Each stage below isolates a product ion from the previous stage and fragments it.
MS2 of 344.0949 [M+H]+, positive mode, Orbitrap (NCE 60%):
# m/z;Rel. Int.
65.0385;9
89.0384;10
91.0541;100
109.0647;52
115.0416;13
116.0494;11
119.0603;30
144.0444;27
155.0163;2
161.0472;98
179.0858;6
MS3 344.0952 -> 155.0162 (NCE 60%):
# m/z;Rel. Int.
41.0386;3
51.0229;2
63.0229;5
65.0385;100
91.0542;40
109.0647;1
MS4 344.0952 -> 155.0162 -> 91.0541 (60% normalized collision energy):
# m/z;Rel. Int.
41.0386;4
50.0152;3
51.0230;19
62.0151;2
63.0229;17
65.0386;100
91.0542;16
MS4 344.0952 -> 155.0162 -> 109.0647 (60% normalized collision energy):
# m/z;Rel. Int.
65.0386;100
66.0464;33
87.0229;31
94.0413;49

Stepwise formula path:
C18H18NO4S+ -(C11H11NO2)-> C7H7O2S+ -(O2S)-> C7H7+
- Suggest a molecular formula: C18H17NO4S
- Structure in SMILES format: CCOC(=O)c1cc2ccccc2n1S(=O)(=O)c1ccc(C)cc1
- Compound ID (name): NOD-IN-1
